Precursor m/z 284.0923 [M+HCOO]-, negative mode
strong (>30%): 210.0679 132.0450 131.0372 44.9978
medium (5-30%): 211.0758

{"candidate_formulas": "C7H17N3O4S (+0.5 ppm), C10H14ClN5 (+1.4 ppm), C15H13NO2 (-2.2 ppm), C10H13F4NO (+3.2 ppm); 7 CHNOPSFCl formulas within 5 ppm", "formula": "C15H13NO2", "class": "Stilbenes", "smiles": "c1cc(CC(C#N)c2ccc(O)cc2)ccc1O", "instrument": "Orbitrap ID-X", "collision_energy": "NCE 60"}
